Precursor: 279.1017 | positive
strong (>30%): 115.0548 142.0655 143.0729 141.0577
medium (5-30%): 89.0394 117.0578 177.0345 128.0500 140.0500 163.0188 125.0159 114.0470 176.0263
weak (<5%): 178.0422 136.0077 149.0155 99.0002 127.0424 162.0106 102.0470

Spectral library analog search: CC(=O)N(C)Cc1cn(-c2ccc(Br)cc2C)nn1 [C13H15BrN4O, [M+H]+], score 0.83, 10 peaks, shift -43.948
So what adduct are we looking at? [M+H]+
Formula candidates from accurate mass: C13H15ClN4O (+3.5 ppm), C10H18F4O2S (-7.0 ppm), C16H13F3O (+9.3 ppm); 33 CHNOPSFCl formulas within 10 ppm
Molecular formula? C13H15ClN4O
2D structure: CC(=O)N(C)Cc1cn(-c2ccc(Cl)cc2C)nn1
Which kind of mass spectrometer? Bruker timsTOF Pro 2
Energy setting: 60 eV
CCS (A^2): 165.1
